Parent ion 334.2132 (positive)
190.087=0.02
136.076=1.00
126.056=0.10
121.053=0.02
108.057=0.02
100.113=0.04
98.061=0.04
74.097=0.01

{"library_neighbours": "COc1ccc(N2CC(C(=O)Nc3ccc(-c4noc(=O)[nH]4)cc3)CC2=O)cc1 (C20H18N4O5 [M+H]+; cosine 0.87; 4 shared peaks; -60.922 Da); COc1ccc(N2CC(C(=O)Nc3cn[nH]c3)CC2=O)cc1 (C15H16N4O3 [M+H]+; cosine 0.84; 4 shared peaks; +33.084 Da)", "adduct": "[M+H]+", "formula": "C18H27N3O3", "fragments": "136.076 C8H10NO+, 126.056 C6H8NO2+, 100.113 C6H14N+, 98.061 C5H8NO+", "groups": "amide, lactam, methoxy, tertiary amine, benzene ring", "smiles": "CCN(CC)CCNC(=O)C1CC(=O)N(c2ccc(OC)cc2)C1", "instrument": "Bruker timsTOF Pro 2", "collision_energy": "40 eV", "ccs": "181.0"}
